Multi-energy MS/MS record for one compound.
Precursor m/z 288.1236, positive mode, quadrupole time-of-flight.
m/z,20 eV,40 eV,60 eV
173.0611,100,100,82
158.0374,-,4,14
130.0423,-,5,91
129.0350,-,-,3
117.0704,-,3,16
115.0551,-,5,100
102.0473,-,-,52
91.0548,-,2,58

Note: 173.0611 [C11H9O2+] is the top peak at low CE, replaced by 115.0551 [C9H7+] once the energy is high.
Ionized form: [M+H]+
Write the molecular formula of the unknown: C16H17NO4
Annotated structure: CCc1ccc2occ(C(=O)NC3CC(C)OC3=O)c2c1
